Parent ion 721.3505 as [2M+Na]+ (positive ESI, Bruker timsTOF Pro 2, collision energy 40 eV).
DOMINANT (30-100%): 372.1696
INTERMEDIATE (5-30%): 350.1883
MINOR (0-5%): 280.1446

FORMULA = C18H24FN3O3
RDBE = 8
SMILES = Cc1ccc(F)c(NC(=O)C(=O)N2CCCC(NC(=O)C(C)C)C2)c1
